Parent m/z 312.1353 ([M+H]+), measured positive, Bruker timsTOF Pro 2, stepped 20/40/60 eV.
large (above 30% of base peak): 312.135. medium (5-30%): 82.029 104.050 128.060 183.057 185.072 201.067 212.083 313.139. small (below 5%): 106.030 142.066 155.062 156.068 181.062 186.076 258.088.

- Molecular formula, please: C17H17N3O3
- Which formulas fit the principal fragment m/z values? 212.083 C12H10N3O+; 201.067 C11H9N2O2+; 185.072 C11H9N2O+; 183.057 C11H7N2O+; 82.029 C4H4NO+
- Please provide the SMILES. O=C(O)CN(C(=O)c1cnc(-c2ccccc2)nc1)C1CCC1
